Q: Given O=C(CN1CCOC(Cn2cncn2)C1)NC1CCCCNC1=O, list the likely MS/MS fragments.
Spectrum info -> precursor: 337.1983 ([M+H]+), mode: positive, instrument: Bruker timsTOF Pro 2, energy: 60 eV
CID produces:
#ProductMz;rel_int
70.065;0.06
72.044;0.02
82.065;0.07
84.081;0.11
94.065;0.03
108.056;0.18
112.076;1.00
126.067;0.13
138.067;0.15
181.109;0.22
